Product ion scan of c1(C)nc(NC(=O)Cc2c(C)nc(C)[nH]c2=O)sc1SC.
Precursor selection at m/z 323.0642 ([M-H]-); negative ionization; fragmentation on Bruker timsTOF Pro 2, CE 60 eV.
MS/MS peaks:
<135.0559, 100> / <143.9821, 48> / <163.0503, 18> / <112.0100, 11> / <122.0255, 3> / <111.0005, 2> / <120.0457, 2>.
Collision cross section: 252.8
